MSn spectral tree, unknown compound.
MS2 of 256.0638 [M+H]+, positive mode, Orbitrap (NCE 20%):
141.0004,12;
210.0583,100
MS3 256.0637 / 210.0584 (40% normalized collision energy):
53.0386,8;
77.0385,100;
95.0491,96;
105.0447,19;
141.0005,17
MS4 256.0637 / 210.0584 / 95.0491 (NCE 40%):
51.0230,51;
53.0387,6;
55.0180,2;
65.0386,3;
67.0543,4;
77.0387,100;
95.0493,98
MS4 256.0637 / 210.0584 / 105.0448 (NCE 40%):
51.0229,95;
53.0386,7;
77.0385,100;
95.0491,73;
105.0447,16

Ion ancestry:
C11H14NO4S+, minus CH2O2 gives C10H12NO2S+
formula	C11H13NO4S
class	Carboxylic acids and derivatives
smiles	O=C(O)C1CCCN1S(=O)(=O)c1ccccc1
